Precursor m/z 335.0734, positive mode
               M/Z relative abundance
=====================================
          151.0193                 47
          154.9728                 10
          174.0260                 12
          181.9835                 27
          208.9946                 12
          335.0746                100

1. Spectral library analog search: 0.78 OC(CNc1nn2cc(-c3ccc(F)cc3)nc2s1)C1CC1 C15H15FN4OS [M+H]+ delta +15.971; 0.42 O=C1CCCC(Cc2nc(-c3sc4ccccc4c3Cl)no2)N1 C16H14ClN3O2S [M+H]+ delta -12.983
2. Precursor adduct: [M+H]+
3. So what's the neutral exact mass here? 334.0655
4. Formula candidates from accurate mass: C15H15ClN4OS (+1.8 ppm), C10H15N4O7P (-5.1 ppm), C8H9F3N10S (-7.0 ppm), C11H19N4O2PS2 (-7.7 ppm), C9H15Cl2F3N6 (-7.8 ppm); 104 CHNOPSFCl formulas within 10 ppm
5. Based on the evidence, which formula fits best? C15H15ClN4OS
6. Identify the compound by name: {1-[6-(4-chlorophenyl)imidazo[2,1-b][1,3,4]thiadiazol-2-yl]pyrrolidin-3-yl}methanol
7. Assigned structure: OCC1CCN(c2nn3cc(-c4ccc(Cl)cc4)nc3s2)C1
8. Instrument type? Bruker timsTOF Pro 2
9. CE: stepped 20/40/60 eV
10. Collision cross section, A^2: 180.7
